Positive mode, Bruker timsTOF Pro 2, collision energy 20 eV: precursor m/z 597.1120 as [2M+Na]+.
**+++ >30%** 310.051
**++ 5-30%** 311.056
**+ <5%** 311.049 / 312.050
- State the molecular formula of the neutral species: C15H13NO3S
